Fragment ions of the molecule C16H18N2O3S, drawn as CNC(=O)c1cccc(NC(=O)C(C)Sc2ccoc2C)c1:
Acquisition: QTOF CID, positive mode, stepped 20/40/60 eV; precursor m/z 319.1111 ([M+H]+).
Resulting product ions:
strong (>30%): 141.0373 151.0871
medium (5-30%): 77.0385 79.0542 81.0335 94.0652 113.0059 119.0731 120.0447 120.0808 148.0759 150.0793 174.0555 205.0977 206.1038 288.0687
